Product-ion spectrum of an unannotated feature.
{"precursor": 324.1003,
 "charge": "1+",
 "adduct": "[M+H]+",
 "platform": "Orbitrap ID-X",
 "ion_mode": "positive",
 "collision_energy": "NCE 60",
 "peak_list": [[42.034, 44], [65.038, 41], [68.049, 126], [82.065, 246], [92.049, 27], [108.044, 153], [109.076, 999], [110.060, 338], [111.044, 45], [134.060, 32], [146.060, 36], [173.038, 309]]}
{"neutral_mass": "323.0940", "precursor_ion": "C14H18N3O4S+", "formula": "C14H17N3O4S", "smiles": "CC1=NS(=O)(=O)NC(C)=C1CCC(=O)Nc1ccc(O)cc1"}
